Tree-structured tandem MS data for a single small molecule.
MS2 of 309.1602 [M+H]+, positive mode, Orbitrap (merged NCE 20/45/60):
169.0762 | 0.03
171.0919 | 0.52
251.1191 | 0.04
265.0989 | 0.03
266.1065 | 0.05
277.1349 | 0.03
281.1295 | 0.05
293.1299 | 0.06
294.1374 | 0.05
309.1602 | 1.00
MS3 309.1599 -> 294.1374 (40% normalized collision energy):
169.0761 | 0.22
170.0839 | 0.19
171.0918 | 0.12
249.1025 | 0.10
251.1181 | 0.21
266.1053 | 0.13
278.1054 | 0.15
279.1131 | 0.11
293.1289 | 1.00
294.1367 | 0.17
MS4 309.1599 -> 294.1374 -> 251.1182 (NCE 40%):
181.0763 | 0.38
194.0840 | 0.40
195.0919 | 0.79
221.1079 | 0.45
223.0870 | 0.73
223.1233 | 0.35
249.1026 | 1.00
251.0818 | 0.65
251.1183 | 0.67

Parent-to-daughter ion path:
C19H21N2O2+ -(CH3)-> C18H18N2O2+ -(C2H3O)-> C16H15N2O+
{"formula": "C19H20N2O2", "class": "Benzenoids > Benzene and substituted derivatives > Methoxybenzenes", "name": "Gts-21", "smiles": "COc1ccc(C=C2CCCN=C2c2cccnc2)c(OC)c1"}
